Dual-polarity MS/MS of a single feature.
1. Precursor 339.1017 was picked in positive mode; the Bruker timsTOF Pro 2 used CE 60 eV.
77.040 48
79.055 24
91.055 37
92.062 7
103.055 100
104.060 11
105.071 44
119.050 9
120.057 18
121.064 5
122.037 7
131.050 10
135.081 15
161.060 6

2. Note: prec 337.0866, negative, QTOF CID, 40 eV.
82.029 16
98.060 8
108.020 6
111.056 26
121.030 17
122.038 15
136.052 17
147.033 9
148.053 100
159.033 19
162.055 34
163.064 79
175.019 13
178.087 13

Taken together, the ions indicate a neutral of 338.0944 from 339.1017 as [M+H]+, 338.0939 from 337.0866 as [M-H]-.
formula	C15H18N2O5S
fragments	from the [M-H]- precursor, 163.064 C9H9NO2-; 162.055 C9H8NO2-; 148.053 C9H8O2-; 136.052 C8H8O2-; 121.030 C7H5O2-
smiles	C1Oc2c(cccc2OC)CC1NS(=O)(=O)Cc1nocc1C
